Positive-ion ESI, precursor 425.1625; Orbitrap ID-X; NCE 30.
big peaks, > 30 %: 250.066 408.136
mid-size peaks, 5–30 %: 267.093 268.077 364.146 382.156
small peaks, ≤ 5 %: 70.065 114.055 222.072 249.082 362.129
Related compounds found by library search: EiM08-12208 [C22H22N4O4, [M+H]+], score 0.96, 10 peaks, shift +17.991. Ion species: [M+H]+. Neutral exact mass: 424.1547. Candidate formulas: C22H21FN4O4 (+1.3 ppm), C23H17FN8 (-1.9 ppm), C17H22ClFN8O2 (+3.3 ppm), C14H26ClFN8O2S (-4.7 ppm), C19H27F3O5S (+4.9 ppm); 97 CHNOPSFCl formulas within 5 ppm. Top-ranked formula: C22H21FN4O4. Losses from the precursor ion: H3N (ammonia) to 408.136; CHNO (isocyanic acid) to 382.156. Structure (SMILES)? NC(=O)NCCCC(NC(=O)c1cc(-c2ccc(F)cc2)nc2ccccc12)C(=O)O. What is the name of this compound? EiM08-22274.
